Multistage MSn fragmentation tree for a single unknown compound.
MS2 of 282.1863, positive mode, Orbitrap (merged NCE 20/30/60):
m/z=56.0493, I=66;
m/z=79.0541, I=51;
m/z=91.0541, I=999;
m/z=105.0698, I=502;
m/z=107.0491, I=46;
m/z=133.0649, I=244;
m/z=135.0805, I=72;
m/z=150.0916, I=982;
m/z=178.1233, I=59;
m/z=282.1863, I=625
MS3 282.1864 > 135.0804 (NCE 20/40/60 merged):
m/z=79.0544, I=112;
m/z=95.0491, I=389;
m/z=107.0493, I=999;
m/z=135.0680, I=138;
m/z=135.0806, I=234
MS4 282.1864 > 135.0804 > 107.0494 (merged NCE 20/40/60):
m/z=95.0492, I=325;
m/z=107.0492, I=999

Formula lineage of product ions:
C19H24NO+ -(C10H13N)-> C9H11O+ -(C2H4)-> C7H7O+
1. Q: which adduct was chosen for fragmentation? [M+H-H2O]+
2. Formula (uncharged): C19H25NO2
3. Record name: Lopac-N-153
4. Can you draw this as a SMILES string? CC(CCc1ccccc1)NC(C)C(O)c1ccc(O)cc1
